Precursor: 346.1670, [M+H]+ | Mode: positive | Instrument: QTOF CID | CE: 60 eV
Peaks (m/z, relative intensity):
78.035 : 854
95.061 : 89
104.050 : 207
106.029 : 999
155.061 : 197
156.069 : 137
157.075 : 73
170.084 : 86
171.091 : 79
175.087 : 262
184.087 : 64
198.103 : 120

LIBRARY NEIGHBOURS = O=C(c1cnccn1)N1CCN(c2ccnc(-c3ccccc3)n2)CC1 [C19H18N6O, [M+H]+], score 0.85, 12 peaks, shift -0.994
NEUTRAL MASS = 345.1590
FORMULA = C20H19N5O
FRAGMENTS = 198.103 C12H12N3+; 175.087 C10H11N2O+; 157.075 C10H9N2+; 156.069 C10H8N2+; 155.061 C10H7N2+; 106.029 C6H4NO+; 95.061 C5H7N2+; 78.035 C5H4N+
GROUPS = amide, benzene ring, pyridine, piperazine, pyrimidine
SMILES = O=C(c1ccncc1)N1CCN(c2ccnc(-c3ccccc3)n2)CC1
